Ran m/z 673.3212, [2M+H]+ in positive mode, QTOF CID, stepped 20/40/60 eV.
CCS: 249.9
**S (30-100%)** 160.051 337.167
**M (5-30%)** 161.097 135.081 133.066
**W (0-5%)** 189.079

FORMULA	C19H20N4O2
PRECURSOR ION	C38H41N8O4+
SMILES	n1c(C)c(C(=O)NC2CC2c2ccc(OCC)cc2)c2ncccn12
